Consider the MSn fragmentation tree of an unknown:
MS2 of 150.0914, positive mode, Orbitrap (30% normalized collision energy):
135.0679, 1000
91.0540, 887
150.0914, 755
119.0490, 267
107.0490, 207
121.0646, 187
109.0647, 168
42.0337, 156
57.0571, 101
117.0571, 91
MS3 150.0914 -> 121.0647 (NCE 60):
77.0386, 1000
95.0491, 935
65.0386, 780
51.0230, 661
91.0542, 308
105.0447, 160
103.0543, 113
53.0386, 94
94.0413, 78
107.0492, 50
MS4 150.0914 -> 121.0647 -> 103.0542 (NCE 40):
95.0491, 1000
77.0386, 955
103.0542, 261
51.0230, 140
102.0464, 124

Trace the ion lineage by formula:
C9H12NO+ -(CH3N)-> C8H9O+ -(H2O)-> C8H7+
adduct	[M+H-H2O]+
formula	C9H13NO2
class	Phenols / 1-hydroxy-2-unsubstituted benzenoids
np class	Alkaloids > Tyrosine alkaloids
smiles	CNCC(O)c1ccc(O)cc1
name	(-)-Synephrine
